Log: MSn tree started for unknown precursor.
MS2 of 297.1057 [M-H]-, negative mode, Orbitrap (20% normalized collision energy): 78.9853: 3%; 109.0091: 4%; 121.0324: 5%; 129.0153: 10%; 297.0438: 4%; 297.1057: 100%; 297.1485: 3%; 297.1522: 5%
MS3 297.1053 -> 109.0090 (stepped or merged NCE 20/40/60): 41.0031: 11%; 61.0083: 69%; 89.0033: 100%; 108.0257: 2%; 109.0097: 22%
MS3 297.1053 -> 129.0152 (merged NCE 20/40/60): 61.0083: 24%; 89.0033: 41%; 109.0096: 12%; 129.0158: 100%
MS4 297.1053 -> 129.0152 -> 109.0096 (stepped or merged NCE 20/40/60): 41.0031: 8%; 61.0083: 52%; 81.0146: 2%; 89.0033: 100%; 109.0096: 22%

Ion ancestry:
C14H15F2N2O3- -(C8H13FN2O2)-> C6H2FO-
C14H15F2N2O3- -(C8H12N2O2)-> C6H3F2O- -(FH)-> C6H2FO-
1. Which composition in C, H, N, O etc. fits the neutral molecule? C14H16F2N2O3
2. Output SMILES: C1CC(=O)N(CC(C)NC(=O)c2c(F)ccc(O)c2F)C1
